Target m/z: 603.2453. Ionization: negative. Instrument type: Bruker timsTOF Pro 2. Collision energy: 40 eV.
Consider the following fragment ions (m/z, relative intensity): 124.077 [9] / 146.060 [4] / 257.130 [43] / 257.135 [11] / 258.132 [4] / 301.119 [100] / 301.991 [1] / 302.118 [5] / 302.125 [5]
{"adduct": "[2M-H]-", "formula": "C16H18N2O4", "fragments": "301.119 C16H17N2O4-, 257.130 C15H17N2O2-, 146.060 C9H8NO-, 124.077 C7H10NO-", "rdbe": "9", "smiles": "Cc1noc(C)c1CCCNC(=O)c1cccc(C(=O)O)c1"}
